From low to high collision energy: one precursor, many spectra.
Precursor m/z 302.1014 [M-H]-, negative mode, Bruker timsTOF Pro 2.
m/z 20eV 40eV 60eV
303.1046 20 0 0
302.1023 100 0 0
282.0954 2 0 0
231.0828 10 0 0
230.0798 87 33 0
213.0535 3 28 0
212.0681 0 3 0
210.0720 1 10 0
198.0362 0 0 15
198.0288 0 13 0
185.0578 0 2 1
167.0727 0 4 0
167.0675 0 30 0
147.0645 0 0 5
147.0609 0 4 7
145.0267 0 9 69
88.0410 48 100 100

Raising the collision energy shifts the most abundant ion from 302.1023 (C14H15F3NO3-) to 88.0410 (C3H6NO2-).
FRAGMENTS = 230.0798 C11H11F3NO-; 213.0535 C11H8F3O-; 167.0675 C10H9F2-; 145.0267 C7H4F3-; 88.0410 C3H6NO2-
FORMULA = C14H16F3NO3
SMILES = CC(CC(=O)NCCC(=O)O)c1ccc(C(F)(F)F)cc1
